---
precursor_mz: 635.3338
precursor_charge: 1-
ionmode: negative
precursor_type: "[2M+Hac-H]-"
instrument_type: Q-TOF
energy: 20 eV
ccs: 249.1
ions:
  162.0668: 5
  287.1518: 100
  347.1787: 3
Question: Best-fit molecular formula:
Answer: C15H20N4O2
Question: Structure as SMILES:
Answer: o1cccc1-c1cc(NC(=O)NC2(CC)CCC2)n(C)n1
